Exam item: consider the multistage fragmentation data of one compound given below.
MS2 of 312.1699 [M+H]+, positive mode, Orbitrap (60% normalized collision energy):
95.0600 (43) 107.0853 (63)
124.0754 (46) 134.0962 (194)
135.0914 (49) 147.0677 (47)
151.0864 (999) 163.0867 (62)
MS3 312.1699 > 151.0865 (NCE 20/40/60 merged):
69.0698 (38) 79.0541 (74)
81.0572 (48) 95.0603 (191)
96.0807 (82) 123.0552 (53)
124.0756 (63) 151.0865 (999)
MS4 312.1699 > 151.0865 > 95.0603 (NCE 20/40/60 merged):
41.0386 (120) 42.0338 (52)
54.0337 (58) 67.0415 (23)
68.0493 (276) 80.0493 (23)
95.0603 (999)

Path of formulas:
C18H22N3O2+ -(C10H11NO)-> C8H11N2O+ -(C3H4O)-> C5H7N2+
Give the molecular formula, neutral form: C18H21N3O2
Structure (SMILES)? Cc1cccc(NC(=O)Cn2cnc3c(c2=O)CCCC3)c1C
